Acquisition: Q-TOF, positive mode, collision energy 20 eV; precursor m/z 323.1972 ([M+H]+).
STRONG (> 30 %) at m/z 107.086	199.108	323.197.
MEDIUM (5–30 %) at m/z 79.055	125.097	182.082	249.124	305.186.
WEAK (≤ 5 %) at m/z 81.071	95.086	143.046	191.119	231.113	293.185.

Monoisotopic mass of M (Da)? 322.1893
Predicted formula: C17H26N2O4
Peak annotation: 199.108 C9H15N2O3+; 125.097 C8H13O+; 107.086 C8H11+
Deduced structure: CC(C)(C)OCc1cc(C(=O)NC2CCOC23CCCC3)no1
